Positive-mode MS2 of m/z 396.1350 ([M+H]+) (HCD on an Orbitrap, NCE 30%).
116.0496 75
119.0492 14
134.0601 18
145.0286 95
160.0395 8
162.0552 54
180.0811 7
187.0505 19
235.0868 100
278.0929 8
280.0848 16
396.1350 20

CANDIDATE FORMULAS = C18H22ClF4NO2 (+0.5 ppm), C14H26N3O6PS (-0.7 ppm), C24H17N3O3 (+1.9 ppm); 73 CHNOPSFCl formulas within 5 ppm
FORMULA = C24H17N3O3
FRAGMENTS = 235.0868 C15H11N2O+, 145.0286 C9H5O2+, 116.0496 C8H6N+
SMILES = N#Cc1ccccc1COc1ccc(C=NNC(=O)c2cc3ccccc3o2)cc1
